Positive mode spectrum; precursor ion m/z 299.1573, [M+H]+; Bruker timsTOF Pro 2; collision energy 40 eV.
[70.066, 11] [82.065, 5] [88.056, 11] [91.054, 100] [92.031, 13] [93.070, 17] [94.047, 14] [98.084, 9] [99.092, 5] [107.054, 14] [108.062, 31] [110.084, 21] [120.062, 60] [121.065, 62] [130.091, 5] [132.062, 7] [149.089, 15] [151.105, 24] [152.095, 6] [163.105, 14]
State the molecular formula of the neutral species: C15H20F2N2O2
Q: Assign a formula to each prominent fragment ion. 151.105 C6H13F2N2+; 149.089 C6H11F2N2+; 121.065 C8H9O+; 120.062 C5H8F2N+; 110.084 C6H10N2+; 108.062 C4H8F2N+; 93.070 C7H9+; 91.054 C7H7+
Elucidated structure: Cc1ccccc1OCC(=O)N1CCN(CC(F)F)CC1
